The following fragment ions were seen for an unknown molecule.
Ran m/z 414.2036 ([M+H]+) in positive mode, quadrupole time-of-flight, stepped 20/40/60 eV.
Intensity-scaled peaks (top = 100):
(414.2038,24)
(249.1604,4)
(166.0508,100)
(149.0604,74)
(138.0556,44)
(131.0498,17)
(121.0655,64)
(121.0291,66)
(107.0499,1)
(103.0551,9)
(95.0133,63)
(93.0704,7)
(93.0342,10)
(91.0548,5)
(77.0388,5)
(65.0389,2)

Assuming [M+H]+, subtracting the adduct gives 414.2036 - 1.0073 = 413.1963 Da for the neutral.
We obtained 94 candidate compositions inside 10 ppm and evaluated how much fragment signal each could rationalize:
C19H28FN3O6 +0.3 ppm, 100%
C20H32NO6P -1.0 ppm, 100%
C15H27N9O3S +1.4 ppm, 100%
C22H27N3O5 +3.0 ppm, 100%
Coverage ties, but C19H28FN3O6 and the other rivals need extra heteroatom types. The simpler C22H27N3O5 is right (+3.0 ppm; RDBE 11).
Product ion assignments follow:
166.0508 C8H8NO3+, loss of C14H20N2O2
149.0604 C9H9O2+, loss of C13H19N3O3
138.0556 C7H8NO2+, loss of C15H20N2O3
131.0498 C9H7O+, loss of C13H21N3O4
121.0655 C8H9O+, loss of C14H19N3O4
121.0291 C7H5O2+, loss of C15H23N3O3
95.0133 C5H3O2+, loss of C17H25N3O3
Fragment-to-structure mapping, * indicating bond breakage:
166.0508 *C(=O)CN(C)C(=O)c1ccco1
149.0604 *C(=O)c1ccccc1OCC
138.0556 *CN(C)C(=O)c1ccco1
121.0655 *c1ccccc1OCC
Answer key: N-[1-(2-ethoxybenzoyl)piperidin-4-yl]-2-[1-(furan-2-yl)-N-methylformamido]acetamide (C22H27N3O5); SMILES CCOc1ccccc1C(=O)N1CCC(NC(=O)CN(C)C(=O)c2ccco2)CC1
